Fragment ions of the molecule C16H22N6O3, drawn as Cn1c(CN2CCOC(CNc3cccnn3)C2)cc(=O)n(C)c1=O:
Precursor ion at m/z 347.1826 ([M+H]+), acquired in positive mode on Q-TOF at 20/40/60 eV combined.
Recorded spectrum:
mz,intensity,formula
107.0608,3,C6H7N2+
108.0569,7,C5H6N3+
120.0565,3,C6H6N3+
134.0716,49,C7H8N3+
139.0871,4,
150.0667,3,C7H8N3O+
152.0821,10,C7H10N3O+
347.1835,100,C16H23N6O3+
